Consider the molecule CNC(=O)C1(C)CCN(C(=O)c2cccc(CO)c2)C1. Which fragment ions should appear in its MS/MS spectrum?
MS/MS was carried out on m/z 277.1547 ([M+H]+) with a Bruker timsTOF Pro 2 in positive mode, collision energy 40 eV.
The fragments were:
mass = 135.044, I = 100
mass = 119.050, I = 6
mass = 107.050, I = 21
mass = 91.055, I = 5
mass = 89.039, I = 66
mass = 84.081, I = 2
mass = 77.039, I = 3
CCS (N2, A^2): 166.4
